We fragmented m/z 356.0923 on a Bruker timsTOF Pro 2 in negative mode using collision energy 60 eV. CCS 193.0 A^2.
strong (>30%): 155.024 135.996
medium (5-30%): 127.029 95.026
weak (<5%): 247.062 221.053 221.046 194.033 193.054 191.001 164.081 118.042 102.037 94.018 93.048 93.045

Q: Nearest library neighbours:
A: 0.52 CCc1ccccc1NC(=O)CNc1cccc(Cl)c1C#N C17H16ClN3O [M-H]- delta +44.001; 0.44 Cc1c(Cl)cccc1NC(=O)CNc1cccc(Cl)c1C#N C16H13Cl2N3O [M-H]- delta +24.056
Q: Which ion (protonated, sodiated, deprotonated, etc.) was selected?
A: [M-H]-
Q: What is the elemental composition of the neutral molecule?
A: C17H16ClN5O2
Q: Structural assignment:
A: N#Cc1ccc(CNC(=O)c2cc(N3CCOCC3)ncn2)cc1Cl
